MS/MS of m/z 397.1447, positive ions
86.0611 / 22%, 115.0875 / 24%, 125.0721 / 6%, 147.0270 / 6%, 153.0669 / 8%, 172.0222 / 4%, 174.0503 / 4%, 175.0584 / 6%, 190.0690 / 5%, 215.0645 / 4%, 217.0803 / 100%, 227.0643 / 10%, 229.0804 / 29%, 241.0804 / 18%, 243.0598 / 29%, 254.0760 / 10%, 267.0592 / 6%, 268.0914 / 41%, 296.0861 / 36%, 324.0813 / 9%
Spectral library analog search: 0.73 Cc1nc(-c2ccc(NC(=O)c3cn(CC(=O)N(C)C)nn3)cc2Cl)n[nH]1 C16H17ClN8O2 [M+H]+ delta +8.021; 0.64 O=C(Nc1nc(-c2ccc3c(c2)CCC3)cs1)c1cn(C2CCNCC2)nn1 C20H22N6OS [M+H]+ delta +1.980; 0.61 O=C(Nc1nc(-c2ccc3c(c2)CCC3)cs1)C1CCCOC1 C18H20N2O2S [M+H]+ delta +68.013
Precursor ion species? [M+H]+
Which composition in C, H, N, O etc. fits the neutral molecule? C19H20N6O2S
Please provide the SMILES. CN(C)C(=O)Cn1cc(C(=O)Nc2nc(-c3ccc4c(c3)CCC4)cs2)nn1
Instrument: Bruker timsTOF Pro 2
Energy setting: 40 eV
CCS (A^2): 206.4
